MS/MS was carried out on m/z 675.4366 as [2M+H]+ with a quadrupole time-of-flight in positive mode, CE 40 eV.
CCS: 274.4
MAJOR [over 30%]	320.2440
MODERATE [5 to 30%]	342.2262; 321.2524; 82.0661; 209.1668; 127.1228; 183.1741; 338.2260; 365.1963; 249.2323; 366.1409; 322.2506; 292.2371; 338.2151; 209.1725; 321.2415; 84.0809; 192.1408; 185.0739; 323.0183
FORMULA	C21H27N3O
FRAGMENTS	338.2260 C21H28N3O+, 127.1228 C7H15N2+, 84.0809 C5H10N+, 82.0661 C5H8N+
DIAGNOSTIC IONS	84.0809 = tetrahydropyridinium (piperidine type)
SMILES	CN1CCC(NC(=O)CN(Cc2ccccc2)c2ccccc2)CC1
NAME	2-[benzyl(phenyl)amino]-N-(1-methylpiperidin-4-yl)acetamide
